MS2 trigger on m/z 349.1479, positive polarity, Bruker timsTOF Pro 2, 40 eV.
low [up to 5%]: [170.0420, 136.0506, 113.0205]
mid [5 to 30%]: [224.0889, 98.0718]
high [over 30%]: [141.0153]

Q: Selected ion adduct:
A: [M+H]+
Q: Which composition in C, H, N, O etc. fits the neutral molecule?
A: C17H18F2N4O2
Q: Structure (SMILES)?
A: Cn1ccc(NC(=O)C2CCN(C(=O)c3ccc(F)cc3F)CC2)n1
